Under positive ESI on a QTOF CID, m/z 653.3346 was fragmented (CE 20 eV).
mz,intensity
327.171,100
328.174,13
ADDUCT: [2M+H]+
NEUTRAL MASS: 326.1630
FORMULA: C19H22N2O3
